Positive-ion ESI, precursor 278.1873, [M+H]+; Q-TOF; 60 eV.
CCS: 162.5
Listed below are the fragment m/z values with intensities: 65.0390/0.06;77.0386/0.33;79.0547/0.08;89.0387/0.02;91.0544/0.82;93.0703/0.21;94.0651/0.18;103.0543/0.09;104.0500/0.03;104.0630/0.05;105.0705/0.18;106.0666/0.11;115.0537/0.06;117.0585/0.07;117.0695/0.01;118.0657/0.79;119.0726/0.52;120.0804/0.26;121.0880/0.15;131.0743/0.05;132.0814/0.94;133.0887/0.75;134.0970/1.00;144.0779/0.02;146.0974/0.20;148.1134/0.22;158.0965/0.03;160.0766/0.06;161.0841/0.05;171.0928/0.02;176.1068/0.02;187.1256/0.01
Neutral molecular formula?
C15H23N3O2
SMILES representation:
CCNC(=O)CNC(=O)CCc1cccc(N(C)C)c1
